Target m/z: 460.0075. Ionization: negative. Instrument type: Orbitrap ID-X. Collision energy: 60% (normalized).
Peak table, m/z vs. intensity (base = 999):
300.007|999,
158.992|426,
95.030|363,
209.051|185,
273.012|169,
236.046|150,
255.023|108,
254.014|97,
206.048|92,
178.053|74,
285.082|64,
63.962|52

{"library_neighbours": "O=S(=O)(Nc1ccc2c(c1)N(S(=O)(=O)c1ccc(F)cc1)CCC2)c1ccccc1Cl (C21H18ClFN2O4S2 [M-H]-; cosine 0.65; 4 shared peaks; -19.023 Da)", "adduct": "[M-H]-", "candidate_formulas": "C19H12FN3O6S2 (-0.8 ppm), C18H7F4N7S2 (+1.6 ppm), C16H14Cl2FN5O4S (+4.4 ppm); 195 CHNOPSFCl formulas within 5 ppm", "formula": "C19H12FN3O6S2", "smiles": "N#CC(=Cc1cccn1S(=O)(=O)c1cccc([N+](=O)[O-])c1)S(=O)(=O)c1ccc(F)cc1", "name": "AMZ30"}
